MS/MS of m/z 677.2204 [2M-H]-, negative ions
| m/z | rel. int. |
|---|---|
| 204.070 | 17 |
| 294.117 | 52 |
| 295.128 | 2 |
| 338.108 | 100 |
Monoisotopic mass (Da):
339.1140
Write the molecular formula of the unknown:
C16H21NO5S
Major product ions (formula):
294.117 C15H20NO3S-, 204.070 C8H14NO3S-
What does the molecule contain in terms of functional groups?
carboxylic acid, sulfonamide, benzene ring, morpholine
Any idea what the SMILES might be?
Cc1ccc(S(=O)(=O)N2CCOC(C)(C3CC3)C2)cc1C(=O)O
Compound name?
5-[(2-cyclopropyl-2-methylmorpholin-4-yl)sulfonyl]-2-methylbenzoic acid
Instrument:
Bruker timsTOF Pro 2
Collision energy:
40 eV
Collision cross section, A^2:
246.8
